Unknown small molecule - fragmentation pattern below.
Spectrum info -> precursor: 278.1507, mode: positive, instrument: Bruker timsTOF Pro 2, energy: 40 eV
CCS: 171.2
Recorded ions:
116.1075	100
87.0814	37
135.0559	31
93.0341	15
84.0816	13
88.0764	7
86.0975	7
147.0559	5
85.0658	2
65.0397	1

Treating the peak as [M+H]+ leaves a neutral of 278.1507 - 1.0073 = 277.1434 Da.
Mass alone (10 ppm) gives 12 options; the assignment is C14H19N3O3, error +2.8 ppm, RDBE 7.
Observed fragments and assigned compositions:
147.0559 C8H7N2O+, loss of C6H13NO2
135.0559 C7H7N2O+, loss of C7H13NO2
116.1075 C6H14NO+, loss of C8H6N2O2
93.0341 C6H5O+, loss of C8H15N3O2
88.0764 C4H10NO+, loss of C10H10N2O2
87.0814 C5H11O+, loss of C9H9N3O2
86.0975 C5H12N+, loss of C9H8N2O3
84.0816 C5H10N+, loss of C9H10N2O3
Fragment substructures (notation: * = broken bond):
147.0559 *c1cccc(-c2noc(*)n2)c1
116.1075 *CNC(CC)COC
93.0341 *c1cccc(O)c1
87.0814 *C(CC)COC
Identity: 3-(5-{[(1-methoxybutan-2-yl)amino]methyl}-1,2,4-oxadiazol-3-yl)phenol, C14H19N3O3, structure CCC(COC)NCc1nc(-c2cccc(O)c2)no1.
